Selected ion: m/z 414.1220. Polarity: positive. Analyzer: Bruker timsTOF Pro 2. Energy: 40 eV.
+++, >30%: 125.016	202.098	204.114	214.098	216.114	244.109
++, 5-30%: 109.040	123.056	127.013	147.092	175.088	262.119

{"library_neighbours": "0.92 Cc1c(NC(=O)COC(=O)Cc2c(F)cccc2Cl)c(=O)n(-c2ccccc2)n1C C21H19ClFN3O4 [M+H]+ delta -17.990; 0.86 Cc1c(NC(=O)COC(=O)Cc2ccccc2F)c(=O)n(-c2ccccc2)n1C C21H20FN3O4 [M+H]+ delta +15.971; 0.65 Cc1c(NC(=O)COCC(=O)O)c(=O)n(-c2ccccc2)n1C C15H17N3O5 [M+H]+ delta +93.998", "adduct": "[M+H]+", "formula": "C21H20ClN3O4", "smiles": "Cc1c(NC(=O)COC(=O)Cc2ccc(Cl)cc2)c(=O)n(-c2ccccc2)n1C"}
